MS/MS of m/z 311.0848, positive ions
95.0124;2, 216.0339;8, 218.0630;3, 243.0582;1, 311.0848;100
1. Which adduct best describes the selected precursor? [M+H]+
2. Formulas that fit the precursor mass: C17H14N2O2S (-0.2 ppm), C17H11F5 (-1.8 ppm), C11H20Cl2N4S (-3.4 ppm); 33 CHNOPSFCl formulas within 5 ppm
3. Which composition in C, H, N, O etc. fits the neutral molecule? C17H14N2O2S
4. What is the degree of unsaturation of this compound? 12
5. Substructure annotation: benzene ring, furan, thiazole
6. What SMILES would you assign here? Cn1c2c(sc1=NC(=O)c1ccco1)CCc1ccccc1-2
7. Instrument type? Orbitrap ID-X
8. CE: NCE 20
